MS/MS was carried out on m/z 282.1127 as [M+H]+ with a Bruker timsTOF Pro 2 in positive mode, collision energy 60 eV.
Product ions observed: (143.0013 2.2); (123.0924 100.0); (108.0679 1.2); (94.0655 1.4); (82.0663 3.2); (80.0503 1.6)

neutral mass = 281.1043
precursor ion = C12H17ClN5O+
fragments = 123.0924 C7H11N2+
formula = C12H16ClN5O
rdbe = 7
groups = methoxy; pyrazole; pyrimidine; aryl chloride
name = 5-chloro-2-methoxy-N-[(1,3,5-trimethyl-1H-pyrazol-4-yl)methyl]pyrimidin-4-amine
smiles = COc1ncc(Cl)c(NCc2c(C)nn(C)c2C)n1
